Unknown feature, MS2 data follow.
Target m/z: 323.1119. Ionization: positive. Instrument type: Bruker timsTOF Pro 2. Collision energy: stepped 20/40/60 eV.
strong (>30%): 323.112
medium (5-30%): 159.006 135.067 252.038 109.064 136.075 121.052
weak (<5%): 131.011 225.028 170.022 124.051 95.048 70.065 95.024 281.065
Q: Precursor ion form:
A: [M+H]+
Q: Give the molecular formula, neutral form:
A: C15H13F3N4O
Q: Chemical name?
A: 2,4,5-trifluoro-N-[4-(pyrrolidin-1-yl)pyrimidin-5-yl]benzamide
Q: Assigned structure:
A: O=C(Nc1cncnc1N1CCCC1)c1cc(F)c(F)cc1F
